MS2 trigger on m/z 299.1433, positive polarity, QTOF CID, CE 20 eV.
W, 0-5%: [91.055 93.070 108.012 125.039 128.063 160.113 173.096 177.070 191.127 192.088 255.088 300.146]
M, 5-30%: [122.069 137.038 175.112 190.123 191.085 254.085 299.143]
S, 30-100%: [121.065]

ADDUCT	[M+H]+
NEUTRAL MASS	298.1351
PRECURSOR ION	C14H23N2O3S+
FRAGMENTS	254.085 C12H16NO3S+; 191.085 C7H15N2O2S+; 190.123 C12H16NO+; 175.112 C12H15O+; 121.065 C8H9O+
NEUTRAL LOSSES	C2H7N (dimethylamine or ethylamine) to 254.085
DIAGNOSTIC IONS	91.055 = benzyl/tropylium
FORMULA	C14H22N2O3S
RDBE	5
GROUPS	methoxy, sulfonamide, benzene ring, pyrrolidine
SMILES	COc1ccccc1CC1CCCN1S(=O)(=O)N(C)C
